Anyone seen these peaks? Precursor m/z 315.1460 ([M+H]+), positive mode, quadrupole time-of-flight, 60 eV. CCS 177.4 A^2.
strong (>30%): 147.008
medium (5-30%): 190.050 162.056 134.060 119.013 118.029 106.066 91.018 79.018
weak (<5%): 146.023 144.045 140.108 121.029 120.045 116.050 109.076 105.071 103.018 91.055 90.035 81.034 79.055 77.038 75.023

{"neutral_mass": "314.1379", "diagnostic_ions": "77.038 = phenyl", "formula": "C16H18N4O3", "rdbe": "10", "groups": "amide, lactam, benzene ring, pyrazole", "name": "N-[2-(1-methyl-1H-pyrazol-3-yl)ethyl]-5-oxo-2,3,4,5-tetrahydro-1,4-benzoxazepine-7-carboxamide", "smiles": "Cn1ccc(CCNC(=O)c2ccc3c(c2)C(=O)NCCO3)n1"}
